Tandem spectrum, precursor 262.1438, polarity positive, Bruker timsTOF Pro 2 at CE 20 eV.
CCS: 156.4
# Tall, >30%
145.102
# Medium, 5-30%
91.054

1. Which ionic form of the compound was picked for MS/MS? [M+H]+
2. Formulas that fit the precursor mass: C15H19NO3 (+0.1 ppm), C10H19F4NO2 (+5.1 ppm), C8H16FN7O2 (+6.0 ppm), C13H18F3NO (+9.5 ppm); 10 CHNOPSFCl formulas within 10 ppm
3. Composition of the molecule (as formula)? C15H19NO3
4. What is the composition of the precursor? C15H20NO3+
5. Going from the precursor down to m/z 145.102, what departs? C4H7NO3
6. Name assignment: 2-[N-methyl-1-(1-phenylcyclopentyl)formamido]acetic acid
7. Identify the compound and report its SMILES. CN(CC(=O)O)C(=O)C1(c2ccccc2)CCCC1
